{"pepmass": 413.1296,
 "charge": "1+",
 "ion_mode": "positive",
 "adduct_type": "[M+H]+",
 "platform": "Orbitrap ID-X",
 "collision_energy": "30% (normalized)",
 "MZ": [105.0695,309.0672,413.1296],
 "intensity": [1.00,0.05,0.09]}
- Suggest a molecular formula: C25H17FN2O3
- What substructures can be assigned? benzene ring; pyrimidine; aryl fluoride
- Proposed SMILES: O=c1c2ccccc2oc2nc(-c3ccccc3F)n(CCc3ccccc3)c(=O)c12
